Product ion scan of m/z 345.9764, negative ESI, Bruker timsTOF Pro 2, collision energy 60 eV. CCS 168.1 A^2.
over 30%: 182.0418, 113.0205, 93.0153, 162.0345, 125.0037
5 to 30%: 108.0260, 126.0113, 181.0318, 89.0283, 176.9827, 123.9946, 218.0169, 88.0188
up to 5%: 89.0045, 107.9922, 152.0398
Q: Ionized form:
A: [M-H]-
Q: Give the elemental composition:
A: C13H8ClF2NO4S
Q: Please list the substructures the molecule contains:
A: carboxylic acid, aniline nitrogen, sulfonamide, benzene ring, aryl fluoride, aryl chloride
Q: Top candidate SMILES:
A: c1(C(=O)O)cc(NS(=O)(=O)c2ccc(F)cc2F)ccc1Cl
Q: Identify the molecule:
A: 2-chloro-5-(2,4-difluorobenzenesulfonamido)benzoic acid
